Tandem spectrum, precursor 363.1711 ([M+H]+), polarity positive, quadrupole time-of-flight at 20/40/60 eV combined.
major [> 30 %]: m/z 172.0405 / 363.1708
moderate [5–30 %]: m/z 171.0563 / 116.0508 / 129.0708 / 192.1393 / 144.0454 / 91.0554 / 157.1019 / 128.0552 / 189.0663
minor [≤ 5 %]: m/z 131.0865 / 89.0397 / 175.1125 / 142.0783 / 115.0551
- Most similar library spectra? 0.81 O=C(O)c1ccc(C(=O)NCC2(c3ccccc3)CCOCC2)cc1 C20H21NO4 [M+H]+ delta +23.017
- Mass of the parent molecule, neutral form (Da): 362.1630
- What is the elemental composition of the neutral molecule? C22H22N2O3
- SMILES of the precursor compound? O=C(NCC1(c2ccccc2)CCOCC1)c1c[nH]c2ccccc2c1=O
